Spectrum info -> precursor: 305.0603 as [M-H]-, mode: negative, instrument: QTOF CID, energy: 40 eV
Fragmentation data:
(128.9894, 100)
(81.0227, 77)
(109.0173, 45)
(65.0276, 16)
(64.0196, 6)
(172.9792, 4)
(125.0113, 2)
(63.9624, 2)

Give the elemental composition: C14H14N2O4S. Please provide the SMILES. Cc1cccc2c1CCN2S(=O)(=O)c1c[nH]c(C(=O)O)c1. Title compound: 4-[(4-methyl-2,3-dihydro-1H-indol-1-yl)sulfonyl]-1H-pyrrole-2-carboxylic acid.
